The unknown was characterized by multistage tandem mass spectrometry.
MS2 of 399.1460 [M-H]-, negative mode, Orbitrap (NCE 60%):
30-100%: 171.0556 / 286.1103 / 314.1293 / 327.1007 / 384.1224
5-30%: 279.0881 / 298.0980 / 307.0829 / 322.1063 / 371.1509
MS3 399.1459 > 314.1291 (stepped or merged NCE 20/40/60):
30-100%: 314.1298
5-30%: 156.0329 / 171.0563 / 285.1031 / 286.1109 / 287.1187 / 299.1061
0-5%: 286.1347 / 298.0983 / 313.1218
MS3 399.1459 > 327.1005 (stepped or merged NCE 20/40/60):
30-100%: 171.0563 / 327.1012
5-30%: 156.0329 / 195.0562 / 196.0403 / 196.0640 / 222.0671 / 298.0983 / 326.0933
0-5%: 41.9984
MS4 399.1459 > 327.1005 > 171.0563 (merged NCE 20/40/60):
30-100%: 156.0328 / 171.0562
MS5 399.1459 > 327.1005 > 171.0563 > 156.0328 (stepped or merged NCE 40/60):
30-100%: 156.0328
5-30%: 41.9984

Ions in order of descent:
C23H19N4O3- -(C3H3NO2)-> C20H16N3O-
What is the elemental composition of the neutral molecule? C23H20N4O3. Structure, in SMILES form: CN1C(=O)C(c2c(-c3ccccc3)[nH]c3c2c(=O)n(C)c(=O)n3C)c2ccccc21.
